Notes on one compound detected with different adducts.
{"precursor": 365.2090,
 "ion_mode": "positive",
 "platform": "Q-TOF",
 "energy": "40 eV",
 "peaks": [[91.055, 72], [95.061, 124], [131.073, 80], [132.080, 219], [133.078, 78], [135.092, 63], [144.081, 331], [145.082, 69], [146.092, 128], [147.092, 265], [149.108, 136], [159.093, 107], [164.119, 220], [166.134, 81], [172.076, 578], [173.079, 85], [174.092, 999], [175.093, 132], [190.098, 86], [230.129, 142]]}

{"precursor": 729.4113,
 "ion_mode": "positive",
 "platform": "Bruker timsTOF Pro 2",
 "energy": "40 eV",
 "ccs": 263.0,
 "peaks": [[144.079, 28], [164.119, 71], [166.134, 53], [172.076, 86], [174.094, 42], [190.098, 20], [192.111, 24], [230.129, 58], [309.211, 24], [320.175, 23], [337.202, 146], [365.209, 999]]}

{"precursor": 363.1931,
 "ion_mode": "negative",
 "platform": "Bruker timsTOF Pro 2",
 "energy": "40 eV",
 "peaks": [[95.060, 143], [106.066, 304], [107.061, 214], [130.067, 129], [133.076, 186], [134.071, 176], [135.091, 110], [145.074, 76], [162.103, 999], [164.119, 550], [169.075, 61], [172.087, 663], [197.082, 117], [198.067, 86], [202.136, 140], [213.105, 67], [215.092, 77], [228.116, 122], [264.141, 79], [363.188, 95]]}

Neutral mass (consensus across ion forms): 364.2017 from 365.2090 as [M+H]+, 364.2020 from 729.4113 as [2M+H]+, 364.2004 from 363.1931 as [M-H]-
Which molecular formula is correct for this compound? C20H24N6O. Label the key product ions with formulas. from the [M-H]- precursor, 172.087 C10H10N3-; 164.119 C9H14N3-; 162.103 C9H12N3-; 107.061 C6H7N2-; 106.066 C7H8N-. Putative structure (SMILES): Cc1cccc(-n2nnc(C(=O)N3CCCC(c4cc(C)n[nH]4)C3)c2C)c1.
